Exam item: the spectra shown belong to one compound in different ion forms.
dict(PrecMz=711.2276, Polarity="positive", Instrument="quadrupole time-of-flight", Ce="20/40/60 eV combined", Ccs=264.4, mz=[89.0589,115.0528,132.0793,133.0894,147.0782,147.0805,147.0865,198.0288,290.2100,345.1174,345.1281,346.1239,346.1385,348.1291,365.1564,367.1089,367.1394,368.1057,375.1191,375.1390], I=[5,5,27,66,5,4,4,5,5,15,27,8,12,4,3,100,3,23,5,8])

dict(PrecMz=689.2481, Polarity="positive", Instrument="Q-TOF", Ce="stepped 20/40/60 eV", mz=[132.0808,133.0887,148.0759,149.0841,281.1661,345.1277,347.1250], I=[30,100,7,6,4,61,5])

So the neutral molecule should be 344.1192 from 711.2276 as [2M+Na]+, 344.1204 from 689.2481 as [2M+H]+.
Question: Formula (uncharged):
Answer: C18H20N2O3S
Question: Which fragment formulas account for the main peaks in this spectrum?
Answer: from the [2M+H]+ precursor, 148.0759 C9H10NO+; 133.0887 C9H11N+; 132.0808 C9H10N+
Question: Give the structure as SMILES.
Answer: C(C)(=O)Nc1cc(S(=O)(=O)Nc2ccc3c(c2)CCC3)ccc1C
Question: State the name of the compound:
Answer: N-{5-[(2,3-dihydro-1H-inden-5-yl)sulfamoyl]-2-methylphenyl}acetamide
